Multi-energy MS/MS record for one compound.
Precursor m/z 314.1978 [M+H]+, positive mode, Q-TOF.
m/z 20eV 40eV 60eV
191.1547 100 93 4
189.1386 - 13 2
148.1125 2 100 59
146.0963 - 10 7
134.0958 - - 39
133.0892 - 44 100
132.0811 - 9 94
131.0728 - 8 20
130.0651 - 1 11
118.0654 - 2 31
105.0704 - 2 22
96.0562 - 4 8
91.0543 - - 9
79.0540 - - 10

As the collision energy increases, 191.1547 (C12H19N2+) gives way to 133.0892 (C9H11N+) as the dominant ion.
Question: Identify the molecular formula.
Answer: C17H23N5O
Question: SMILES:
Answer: Cc1cccc(N2CCN(C(=O)Nc3cnn(C)c3)CC2)c1C
Question: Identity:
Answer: 4-(2,3-dimethylphenyl)-N-(1-methyl-1H-pyrazol-4-yl)piperazine-1-carboxamide
